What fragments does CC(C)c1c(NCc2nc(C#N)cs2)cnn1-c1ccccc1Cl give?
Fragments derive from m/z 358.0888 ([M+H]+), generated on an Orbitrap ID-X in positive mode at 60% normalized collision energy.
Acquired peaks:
> 67.054 115
> 94.065 246
> 109.076 242
> 121.076 79
> 138.010 1000
> 139.006 82
> 152.026 115
> 180.057 89
> 183.092 113
> 185.095 83
> 198.103 79
> 220.064 182
